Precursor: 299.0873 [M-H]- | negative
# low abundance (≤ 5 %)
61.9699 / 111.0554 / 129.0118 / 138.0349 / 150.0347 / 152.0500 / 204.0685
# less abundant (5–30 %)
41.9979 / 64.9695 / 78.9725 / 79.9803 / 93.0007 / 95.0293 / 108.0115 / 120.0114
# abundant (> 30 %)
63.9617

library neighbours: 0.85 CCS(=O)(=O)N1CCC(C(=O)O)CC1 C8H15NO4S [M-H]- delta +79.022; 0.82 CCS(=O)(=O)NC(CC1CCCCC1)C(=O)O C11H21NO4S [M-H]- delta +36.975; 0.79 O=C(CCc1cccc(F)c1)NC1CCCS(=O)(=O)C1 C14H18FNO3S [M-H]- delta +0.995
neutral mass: 300.0944
candidate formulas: C13H17FN2O3S (+0.6 ppm), C11H19F2O5P (+2.5 ppm), C14H10F2N6 (+3.6 ppm); 24 CHNOPSFCl formulas within 5 ppm
formula: C13H17FN2O3S
fragments: 41.9979 CNO-
diagnostic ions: 41.9979 = cyanate
smiles: CCS(=O)(=O)NC1CCN(C(=O)c2ccc(F)cc2)C1
name: N-[1-(4-FLUOROBENZOYL)PYRROLIDIN-3-YL]ETHANE-1-SULFONAMIDE
instrument: Orbitrap ID-X
collision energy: 60% (normalized)
